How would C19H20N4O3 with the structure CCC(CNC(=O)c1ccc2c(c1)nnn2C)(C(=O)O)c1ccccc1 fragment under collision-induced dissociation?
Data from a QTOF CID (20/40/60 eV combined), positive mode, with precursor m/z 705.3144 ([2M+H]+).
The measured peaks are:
strong (>30%): 160.0512 353.1612
medium (5-30%): 307.1551 335.1508
weak (<5%): 132.0447 178.0609 189.0780
